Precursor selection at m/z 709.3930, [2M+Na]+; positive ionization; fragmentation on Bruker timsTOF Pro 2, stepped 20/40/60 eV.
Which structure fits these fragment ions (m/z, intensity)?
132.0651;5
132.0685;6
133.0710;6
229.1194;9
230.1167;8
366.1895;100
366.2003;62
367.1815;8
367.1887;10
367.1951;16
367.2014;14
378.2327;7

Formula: C18H25N5O2
Smiles: Cc1cc(C)n(CC(=O)N2CCC(Oc3cccnc3N(C)C)C2)n1
